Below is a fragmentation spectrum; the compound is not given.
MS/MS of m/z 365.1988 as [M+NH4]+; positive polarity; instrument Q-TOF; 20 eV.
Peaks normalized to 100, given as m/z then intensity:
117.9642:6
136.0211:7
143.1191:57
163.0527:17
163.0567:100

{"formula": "C18H22FN3O3", "smiles": "CCN1CCCN(C(=O)NC(C)c2cc3cccc(F)c3o2)CC1=O", "name": "4-ethyl-N-[1-(7-fluoro-1-benzofuran-2-yl)ethyl]-3-oxo-1,4-diazepane-1-carboxamide"}
